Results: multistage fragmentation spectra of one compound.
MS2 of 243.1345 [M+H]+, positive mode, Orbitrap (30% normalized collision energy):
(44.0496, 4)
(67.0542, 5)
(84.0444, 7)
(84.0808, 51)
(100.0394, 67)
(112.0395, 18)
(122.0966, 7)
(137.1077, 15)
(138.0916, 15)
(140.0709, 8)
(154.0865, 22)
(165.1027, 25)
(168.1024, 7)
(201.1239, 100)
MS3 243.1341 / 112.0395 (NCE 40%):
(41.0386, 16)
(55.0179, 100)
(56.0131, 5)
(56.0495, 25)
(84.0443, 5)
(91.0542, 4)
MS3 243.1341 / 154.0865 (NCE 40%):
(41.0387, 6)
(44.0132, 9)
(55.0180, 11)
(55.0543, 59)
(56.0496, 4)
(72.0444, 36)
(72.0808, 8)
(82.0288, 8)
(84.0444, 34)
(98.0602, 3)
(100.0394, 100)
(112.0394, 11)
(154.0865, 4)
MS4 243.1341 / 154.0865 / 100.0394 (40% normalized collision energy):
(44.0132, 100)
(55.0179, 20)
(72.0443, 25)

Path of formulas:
C11H19N2O4+, minus C6H13NO2 gives C5H6NO2+
C11H19N2O4+, minus C3H7NO2 gives C8H12NO2+, minus C4H6 gives C4H6NO2+
Formula	C11H18N2O4
Name	UNII-73HDP58ZFK
Smiles	CC(=O)N(O)CCCCCN1C(=O)CCC1=O
